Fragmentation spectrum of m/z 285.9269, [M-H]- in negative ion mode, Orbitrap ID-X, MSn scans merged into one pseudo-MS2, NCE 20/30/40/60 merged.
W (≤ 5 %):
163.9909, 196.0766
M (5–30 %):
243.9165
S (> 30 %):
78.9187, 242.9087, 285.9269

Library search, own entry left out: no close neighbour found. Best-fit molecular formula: C10H7BrClNO2. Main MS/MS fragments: 243.9165 C8H4BrClNO-, 242.9087 C8H3BrClNO-, 78.9187 Br-. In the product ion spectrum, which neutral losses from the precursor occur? C2H2O (ketene) to 243.9165. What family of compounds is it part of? Organoheterocyclic compounds > Indoles and derivatives > Indoles. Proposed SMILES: CC(=O)Oc1c[nH]c2ccc(Br)c(Cl)c12. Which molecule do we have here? 5-Bromo-4-chloro-3-indolyl acetate.
